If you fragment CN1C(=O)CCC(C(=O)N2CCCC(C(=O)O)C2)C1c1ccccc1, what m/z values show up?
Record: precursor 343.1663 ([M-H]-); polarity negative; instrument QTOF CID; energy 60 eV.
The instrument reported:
70.030:18[C3H4NO-] 84.046:26[C4H6NO-] 112.040:37[C5H6NO2-] 128.071:44[C6H10NO2-] 131.086:10[C10H11-] 138.092:100[C8H12NO-] 157.066:9[C11H9O-] 180.103:12[C10H14NO2-]
Collision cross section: 183.3
